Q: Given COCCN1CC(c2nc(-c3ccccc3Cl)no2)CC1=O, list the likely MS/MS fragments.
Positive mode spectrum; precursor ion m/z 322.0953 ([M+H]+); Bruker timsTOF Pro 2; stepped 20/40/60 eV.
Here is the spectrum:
- faint, ≤ 5 %: 142.0872 [C7H12NO2+],170.0820
- moderate, 5–30 %: 82.0656 [C5H8N+],138.0561,322.0954 [C15H17ClN3O3+]
- intense, > 30 %: 110.0610 [C6H8NO+],290.0691 [C14H13ClN3O2+]
Ion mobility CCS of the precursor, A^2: 171.1
